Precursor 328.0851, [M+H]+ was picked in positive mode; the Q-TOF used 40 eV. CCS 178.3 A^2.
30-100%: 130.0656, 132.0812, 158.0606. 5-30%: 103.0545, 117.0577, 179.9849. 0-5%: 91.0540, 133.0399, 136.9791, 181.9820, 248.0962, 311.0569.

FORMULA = C17H14ClN3O2
NAME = N-(3-carbamoyl-4-chlorophenyl)-1-methyl-1H-indole-4-carboxamide
SMILES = Cn1ccc2c(C(=O)Nc3ccc(Cl)c(C(N)=O)c3)cccc21
